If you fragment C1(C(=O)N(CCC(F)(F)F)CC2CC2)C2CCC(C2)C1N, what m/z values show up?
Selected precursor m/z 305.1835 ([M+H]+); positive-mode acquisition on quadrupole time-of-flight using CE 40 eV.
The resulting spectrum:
72.045:100[C3H6NO+] 77.039:4[C6H5+] 91.055:5 93.070:13 94.066:11 95.086:9[C7H11+] 96.045:4[C5H6NO+] 110.097:11[C7H12N+] 114.053:11[C3H7F3N+] 121.066:6[C8H9O+] 126.053:33[C4H7F3N+] 138.092:19[C8H12NO+] 168.064:4[C6H9F3NO+] 168.100:23[C7H13F3N+] 288.158:4[C15H21F3NO+]
CCS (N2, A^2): 166.9
